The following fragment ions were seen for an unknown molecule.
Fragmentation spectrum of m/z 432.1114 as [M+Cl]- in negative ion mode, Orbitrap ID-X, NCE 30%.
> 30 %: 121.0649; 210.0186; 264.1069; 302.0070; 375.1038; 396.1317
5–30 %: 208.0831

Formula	C19H20ClN7O
Smiles	c1cc(N2CCCC(C(=O)Nc3ccc(C)cc3Cl)C2)nnc1-n1cncn1
